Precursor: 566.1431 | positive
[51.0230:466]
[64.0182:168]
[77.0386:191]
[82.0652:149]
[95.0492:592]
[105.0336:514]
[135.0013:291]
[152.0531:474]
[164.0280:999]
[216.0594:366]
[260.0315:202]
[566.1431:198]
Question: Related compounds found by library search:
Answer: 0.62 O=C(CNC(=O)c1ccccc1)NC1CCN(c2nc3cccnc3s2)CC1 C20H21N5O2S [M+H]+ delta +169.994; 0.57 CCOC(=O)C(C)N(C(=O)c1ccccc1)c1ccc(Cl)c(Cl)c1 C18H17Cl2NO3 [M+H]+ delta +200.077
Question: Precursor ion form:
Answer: [M+H]+
Question: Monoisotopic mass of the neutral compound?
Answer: 565.1355
Question: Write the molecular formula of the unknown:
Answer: C29H23N7O2S2
Question: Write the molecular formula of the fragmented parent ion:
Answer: C29H24N7O2S2+
Question: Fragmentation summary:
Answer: 216.0594 C11H10N3S+, 164.0280 C7H6N3S+, 152.0531 C8H10NS+, 135.0013 C6H3N2S+, 105.0336 C7H5O+, 82.0652 C5H8N+, 77.0386 C6H5+, 51.0230 C4H3+
Question: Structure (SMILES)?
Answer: O=C(c1ccccc1)c1ccc2nc(NC(=O)c3csc(C4CCN(c5ncnc6ccsc56)CC4)n3)[nH]c2c1
Question: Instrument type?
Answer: Orbitrap ID-X, MSn scans merged into one pseudo-MS2
Question: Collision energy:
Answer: NCE 20/40/60 merged
